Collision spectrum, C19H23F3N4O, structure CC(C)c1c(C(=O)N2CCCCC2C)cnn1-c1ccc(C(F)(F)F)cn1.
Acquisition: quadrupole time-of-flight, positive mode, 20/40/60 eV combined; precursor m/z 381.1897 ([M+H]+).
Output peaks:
No. | m/z | Relative intensity | Ion
1 | 126.0923 | 4 | C7H12NO+
2 | 146.0220 | 9 | C6H3F3N+
3 | 213.0646 | 3 | 
4 | 240.0444 | 4 | 
5 | 254.0914 | 10 | C12H11F3N3+
6 | 264.0759 | 4 | C13H9F3N3+
7 | 282.0865 | 76 | C13H11F3N3O+
8 | 381.1922 | 100 | C19H24F3N4O+
